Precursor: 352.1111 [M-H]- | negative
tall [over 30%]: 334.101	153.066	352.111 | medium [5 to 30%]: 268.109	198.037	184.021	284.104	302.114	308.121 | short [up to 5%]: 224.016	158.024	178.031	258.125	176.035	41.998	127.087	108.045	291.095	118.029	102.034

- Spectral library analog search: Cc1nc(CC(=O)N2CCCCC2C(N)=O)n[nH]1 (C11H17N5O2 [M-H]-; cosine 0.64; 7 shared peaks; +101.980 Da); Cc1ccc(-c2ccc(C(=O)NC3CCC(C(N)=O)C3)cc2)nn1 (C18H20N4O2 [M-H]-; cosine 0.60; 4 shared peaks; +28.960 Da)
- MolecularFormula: C16H17F2N3O4
- What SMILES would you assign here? C1CCCC1(NC(=O)CN1C(=O)C(F)(F)Oc2ccccc21)C(N)=O
- Instrument: Orbitrap ID-X
- Collision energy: 20% (normalized)
